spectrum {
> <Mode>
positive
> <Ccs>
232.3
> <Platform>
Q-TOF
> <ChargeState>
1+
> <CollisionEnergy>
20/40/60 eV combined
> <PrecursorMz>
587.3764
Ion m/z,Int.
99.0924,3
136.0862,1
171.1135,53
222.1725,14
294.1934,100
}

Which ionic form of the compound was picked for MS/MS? [2M+H]+. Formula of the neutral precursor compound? C14H23N5O2. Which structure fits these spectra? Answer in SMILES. CC(O)C(=O)N1CCN(Cc2nnc3n2CCCC3)CC1. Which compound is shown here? 2-hydroxy-1-[4-({5H,6H,7H,8H-[1,2,4]triazolo[4,3-a]pyridin-3-yl}methyl)piperazin-1-yl]propan-1-one.
